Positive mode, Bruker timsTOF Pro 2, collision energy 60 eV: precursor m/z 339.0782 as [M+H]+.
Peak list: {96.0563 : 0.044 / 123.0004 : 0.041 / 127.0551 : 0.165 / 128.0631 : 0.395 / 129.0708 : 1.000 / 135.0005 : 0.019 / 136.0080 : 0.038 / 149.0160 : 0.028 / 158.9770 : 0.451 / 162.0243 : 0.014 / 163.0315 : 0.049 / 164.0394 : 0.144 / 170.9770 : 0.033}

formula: C15H16Cl2N4O
smiles: CC(NC(=O)C1(c2c(Cl)cccc2Cl)CCC1)c1nc[nH]n1
